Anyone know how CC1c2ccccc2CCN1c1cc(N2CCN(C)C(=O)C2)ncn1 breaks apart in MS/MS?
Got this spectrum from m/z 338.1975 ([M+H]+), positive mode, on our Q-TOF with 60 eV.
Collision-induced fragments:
91.055 100 C7H7+
149.083 52 C7H9N4+
116.062 36 C9H8+
131.086 31 C10H11+
115.055 23 C9H7+
136.087 21 C7H10N3+
129.070 21 C10H9+
135.067 21 C6H7N4+
253.146 17 C15H17N4+
220.120 16 C10H14N5O+
163.098 13 C8H11N4+
137.083 13 C6H9N4+
CCS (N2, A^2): 189.0
